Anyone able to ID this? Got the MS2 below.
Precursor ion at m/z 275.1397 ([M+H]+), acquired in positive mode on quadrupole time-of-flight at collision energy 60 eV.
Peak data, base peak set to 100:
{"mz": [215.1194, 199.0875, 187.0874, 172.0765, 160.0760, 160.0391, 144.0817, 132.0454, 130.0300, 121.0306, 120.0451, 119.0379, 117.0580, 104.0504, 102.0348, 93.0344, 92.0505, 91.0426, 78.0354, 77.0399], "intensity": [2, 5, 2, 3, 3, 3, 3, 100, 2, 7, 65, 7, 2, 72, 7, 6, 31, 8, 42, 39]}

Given [M+H]+, one obtains M = 275.1397 - 1.0073 = 274.1324 Da.
10 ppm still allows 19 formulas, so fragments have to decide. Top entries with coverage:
C8H18N8OS 0.0 ppm, 70%
C15H18N2O3 +2.5 ppm, 98%
C9H19N6O2P +6.2 ppm, 73%
C13H15FN6 -6.6 ppm, 94%
C8H15FN8O2 +8.1 ppm, 72%
No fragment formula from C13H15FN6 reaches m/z 119.0379, yet C15H18N2O3 explains it as C7H5NO+.
C15H18N2O3 was retained as the molecular formula: +2.5 ppm, RDBE 8, best fragment agreement.
Here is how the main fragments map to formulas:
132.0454 C8H6NO+, loss of C7H13NO2
120.0451 C7H6NO+, loss of C8H13NO2
104.0504 C7H6N+, loss of C8H13NO3
92.0505 C6H6N+, loss of C9H13NO3
91.0426 C6H5N+, loss of C9H14NO3
78.0354 C5H4N+, loss of C10H15NO3
77.0399 C6H5+, loss of C9H14N2O3; phenyl
Match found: C15H18N2O3 / COCC(=O)Nc1ccc(-c2ncc(C(C)C)o2)cc1
